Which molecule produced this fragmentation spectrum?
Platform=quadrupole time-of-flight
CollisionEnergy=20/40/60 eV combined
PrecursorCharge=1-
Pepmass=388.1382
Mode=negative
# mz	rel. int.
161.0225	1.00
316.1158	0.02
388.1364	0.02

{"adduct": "[M-H]-", "neutral_mass": "389.1450", "fragments": "161.0225 C7H4F3O-", "formula": "C18H22F3NO5", "rdbe": "7", "groups": "carboxylic acid; amide; benzene ring; trifluoromethyl", "smiles": "O=C(O)CCN(C(=O)C(C)Oc1ccccc1C(F)(F)F)C1CCOCC1"}
